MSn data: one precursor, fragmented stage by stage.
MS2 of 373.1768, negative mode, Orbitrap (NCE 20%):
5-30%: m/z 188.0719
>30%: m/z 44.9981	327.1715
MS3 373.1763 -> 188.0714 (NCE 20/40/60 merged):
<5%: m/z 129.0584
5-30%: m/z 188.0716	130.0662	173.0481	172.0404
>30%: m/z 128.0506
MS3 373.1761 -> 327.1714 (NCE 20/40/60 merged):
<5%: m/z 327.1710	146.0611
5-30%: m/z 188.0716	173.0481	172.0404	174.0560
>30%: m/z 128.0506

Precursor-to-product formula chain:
C20H25N2O5- -(C9H15NO3)-> C11H10NO2-
C20H25N2O5- -(CH2O2)-> C19H23N2O3-
1. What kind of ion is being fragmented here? [M+HCOO]-
2. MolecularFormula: C19H24N2O3
3. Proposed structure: COC(=O)c1cn(CC(=O)NC2CCCCCC2)c2ccccc12
